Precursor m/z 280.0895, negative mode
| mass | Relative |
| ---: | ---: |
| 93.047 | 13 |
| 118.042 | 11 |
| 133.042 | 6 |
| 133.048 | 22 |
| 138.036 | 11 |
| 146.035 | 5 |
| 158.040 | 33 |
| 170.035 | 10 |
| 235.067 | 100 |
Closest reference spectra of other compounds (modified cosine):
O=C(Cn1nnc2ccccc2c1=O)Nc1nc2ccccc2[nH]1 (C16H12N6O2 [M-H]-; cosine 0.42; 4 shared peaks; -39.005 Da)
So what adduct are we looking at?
[M-H]-
Formula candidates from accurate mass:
C16H12FN3O (+1.2 ppm), C5H15ClF3N7O (-3.9 ppm), C10H14F3N3O3 (-6.9 ppm), C11H18F2NO3P (-8.8 ppm), C9H17FN3O4P (+9.6 ppm); 25 CHNOPSFCl formulas within 10 ppm
Which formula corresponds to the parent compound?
C16H12FN3O
What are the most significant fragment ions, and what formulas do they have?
170.035 C9H4N3O-; 146.035 C7H4N3O-
double_bond_equivalents:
12
Propose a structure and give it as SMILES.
Cc1ccc(F)cc1C=Cc1nc2cnccc2c(=O)[nH]1
Instrument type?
Bruker timsTOF Pro 2
Collision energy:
60 eV
Collision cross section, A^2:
167.6
